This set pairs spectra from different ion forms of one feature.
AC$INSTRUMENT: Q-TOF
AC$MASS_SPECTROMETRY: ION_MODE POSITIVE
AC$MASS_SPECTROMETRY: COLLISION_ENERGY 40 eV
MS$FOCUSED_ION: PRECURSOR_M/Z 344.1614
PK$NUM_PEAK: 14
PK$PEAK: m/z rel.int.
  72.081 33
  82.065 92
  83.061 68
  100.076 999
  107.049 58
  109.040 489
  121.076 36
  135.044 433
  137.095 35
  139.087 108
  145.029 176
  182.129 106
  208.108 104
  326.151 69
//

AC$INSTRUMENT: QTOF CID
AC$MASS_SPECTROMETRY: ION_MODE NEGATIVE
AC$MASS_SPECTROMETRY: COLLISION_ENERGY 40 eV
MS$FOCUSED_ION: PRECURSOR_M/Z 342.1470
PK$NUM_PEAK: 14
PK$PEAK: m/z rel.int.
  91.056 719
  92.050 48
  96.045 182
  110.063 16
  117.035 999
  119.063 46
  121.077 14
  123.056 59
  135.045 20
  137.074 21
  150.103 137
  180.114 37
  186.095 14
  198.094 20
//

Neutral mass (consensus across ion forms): 343.1541 from 344.1614 as [M+H]+, 343.1543 from 342.1470 as [M-H]-
{"formula": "C18H21N3O4", "fragments": "from the [M-H]- precursor, 150.103 C8H12N3-, 123.056 C6H7N2O-, 117.035 C8H5O-, 96.045 C5H6NO-, 91.056 C7H7-", "smiles": "Cn1cc(C2(C)CN(C(=O)Cc3ccc(C(=O)O)cc3)CCO2)cn1"}
